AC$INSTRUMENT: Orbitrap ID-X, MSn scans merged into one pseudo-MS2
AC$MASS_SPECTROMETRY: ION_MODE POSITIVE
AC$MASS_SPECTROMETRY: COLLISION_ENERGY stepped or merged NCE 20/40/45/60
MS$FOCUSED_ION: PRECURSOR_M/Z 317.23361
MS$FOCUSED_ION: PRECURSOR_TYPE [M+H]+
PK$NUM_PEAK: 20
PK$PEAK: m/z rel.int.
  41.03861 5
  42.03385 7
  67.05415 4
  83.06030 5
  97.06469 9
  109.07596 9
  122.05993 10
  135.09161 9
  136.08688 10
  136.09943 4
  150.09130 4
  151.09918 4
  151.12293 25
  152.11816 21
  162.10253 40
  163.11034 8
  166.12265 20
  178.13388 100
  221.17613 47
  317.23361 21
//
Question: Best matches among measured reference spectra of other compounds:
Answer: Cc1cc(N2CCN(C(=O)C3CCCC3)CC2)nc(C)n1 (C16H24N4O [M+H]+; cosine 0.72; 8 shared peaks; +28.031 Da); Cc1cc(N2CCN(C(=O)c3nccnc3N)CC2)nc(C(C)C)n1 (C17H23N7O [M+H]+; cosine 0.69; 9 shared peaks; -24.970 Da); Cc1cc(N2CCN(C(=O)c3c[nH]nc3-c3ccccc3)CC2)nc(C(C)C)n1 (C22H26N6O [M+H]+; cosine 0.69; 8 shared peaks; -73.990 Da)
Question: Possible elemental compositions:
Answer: C18H28N4O (+0.1 ppm), C18H36S2 (+1.6 ppm), C15H29FN4O2 (-3.5 ppm), C11H25FN10 (+4.9 ppm); 7 CHNOPSFCl formulas within 5 ppm
Question: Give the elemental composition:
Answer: C18H28N4O
Question: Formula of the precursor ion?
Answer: C18H29N4O+
Question: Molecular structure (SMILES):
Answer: Cc1cc(N2CCN(C(=O)C3CC3(C)C)CC2)nc(C(C)C)n1
